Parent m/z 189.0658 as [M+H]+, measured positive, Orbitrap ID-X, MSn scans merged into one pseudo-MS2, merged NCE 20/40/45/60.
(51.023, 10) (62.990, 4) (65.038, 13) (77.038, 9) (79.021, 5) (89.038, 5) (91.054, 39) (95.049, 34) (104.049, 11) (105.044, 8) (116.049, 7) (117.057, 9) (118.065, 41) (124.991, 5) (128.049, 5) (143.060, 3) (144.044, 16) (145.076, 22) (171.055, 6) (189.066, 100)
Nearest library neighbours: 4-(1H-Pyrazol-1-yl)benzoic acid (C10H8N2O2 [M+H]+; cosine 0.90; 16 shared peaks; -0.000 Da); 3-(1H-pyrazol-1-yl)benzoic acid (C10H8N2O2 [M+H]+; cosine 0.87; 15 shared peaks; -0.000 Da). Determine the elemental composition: C10H8N2O2. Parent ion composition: C10H9N2O2+. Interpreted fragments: 171.055 C10H7N2O+, 145.076 C9H9N2+, 143.060 C9H7N2+, 128.049 C9H6N+, 77.038 C6H5+. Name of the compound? 1-Phenyl-1H-pyrazole-4-carboxylic acid. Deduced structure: O=C(O)c1cnn(-c2ccccc2)c1.
